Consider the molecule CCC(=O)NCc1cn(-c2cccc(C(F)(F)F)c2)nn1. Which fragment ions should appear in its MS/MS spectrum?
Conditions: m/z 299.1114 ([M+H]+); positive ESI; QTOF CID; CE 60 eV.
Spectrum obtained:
mass = 102.0472; 128.0503; 129.0580; 145.0272; 151.0363; 158.0407; 178.0469; 198.0534
Relative = 18; 30; 42; 54; 100; 15; 71; 26
ann = -; -; -; C7H4F3+; -; -; -; -
CCS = 167.0
